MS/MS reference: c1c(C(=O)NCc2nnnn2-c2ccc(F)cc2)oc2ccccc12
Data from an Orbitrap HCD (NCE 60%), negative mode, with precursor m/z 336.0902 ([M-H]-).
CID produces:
strong (>30%): 135.036
medium (5-30%): 41.998 [CNO-] 42.009 115.030 117.034 [C8H5O-]
weak (<5%): 88.019 198.043 [C9H4N5O-] 245.071
